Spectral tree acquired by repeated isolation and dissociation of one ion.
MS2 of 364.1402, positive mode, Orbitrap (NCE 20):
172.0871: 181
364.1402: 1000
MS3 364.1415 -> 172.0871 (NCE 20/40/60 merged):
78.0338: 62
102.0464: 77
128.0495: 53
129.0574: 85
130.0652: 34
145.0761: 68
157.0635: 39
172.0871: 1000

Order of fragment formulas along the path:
C19H18N5O3+ -(C9H8N2O3)-> C10H10N3+
Q: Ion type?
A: [M+H]+
Q: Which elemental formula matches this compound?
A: C19H17N5O3
Q: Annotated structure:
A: Cn1nc(-c2cccnc2)cc1CNC(=O)Cn1c(=O)oc2ccccc21
